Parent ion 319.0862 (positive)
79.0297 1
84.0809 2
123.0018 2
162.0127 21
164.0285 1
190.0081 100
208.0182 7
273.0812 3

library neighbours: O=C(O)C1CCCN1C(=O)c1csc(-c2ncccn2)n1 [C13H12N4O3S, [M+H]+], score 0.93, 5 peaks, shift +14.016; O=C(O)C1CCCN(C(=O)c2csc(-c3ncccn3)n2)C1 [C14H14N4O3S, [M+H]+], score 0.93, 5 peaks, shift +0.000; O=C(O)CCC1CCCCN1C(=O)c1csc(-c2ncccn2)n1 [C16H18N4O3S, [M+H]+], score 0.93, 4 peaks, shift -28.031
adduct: [M+H]+
formula: C14H14N4O3S
diagnostic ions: 84.0809 = tetrahydropyridinium (piperidine type)
rdbe: 10
smiles: O=C(O)C1CCCCN1C(=O)c1csc(-c2ncccn2)n1
name: 1-[2-(pyrimidin-2-yl)-1,3-thiazole-4-carbonyl]piperidine-2-carboxylic acid
instrument: Bruker timsTOF Pro 2
collision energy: 40 eV
ccs: 170.3
